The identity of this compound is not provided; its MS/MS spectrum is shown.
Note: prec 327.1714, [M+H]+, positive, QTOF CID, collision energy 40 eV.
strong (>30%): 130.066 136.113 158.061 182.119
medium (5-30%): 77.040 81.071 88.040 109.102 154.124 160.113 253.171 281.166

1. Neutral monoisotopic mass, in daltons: 326.1630
2. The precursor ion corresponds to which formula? C19H23N2O3+
3. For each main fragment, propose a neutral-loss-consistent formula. 182.119 C10H16NO2+, 158.061 C10H8NO+, 136.113 C9H14N+
4. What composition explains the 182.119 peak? C10H16NO2+
5. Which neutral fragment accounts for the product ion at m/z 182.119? C9H7NO
6. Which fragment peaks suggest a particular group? 77.040 = phenyl
7. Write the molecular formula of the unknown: C19H22N2O3
8. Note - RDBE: 10
9. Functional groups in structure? carboxylic acid, tertiary amine, benzene ring, pyrrolidine
10. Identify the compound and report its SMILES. O=C(O)C1CC2CCCCC2N1Cc1cc(-c2ccccc2)no1
